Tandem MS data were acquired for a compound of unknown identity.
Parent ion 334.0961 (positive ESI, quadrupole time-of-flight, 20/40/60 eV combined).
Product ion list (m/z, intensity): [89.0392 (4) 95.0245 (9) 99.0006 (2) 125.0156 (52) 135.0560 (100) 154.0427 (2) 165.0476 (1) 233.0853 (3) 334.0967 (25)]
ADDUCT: [M+H]+
FORMULA: C16H16ClN3O3
SMILES: O=C(O)CN(Cc1ccc(Cl)cc1)C(=O)c1cnn(C2CC2)c1
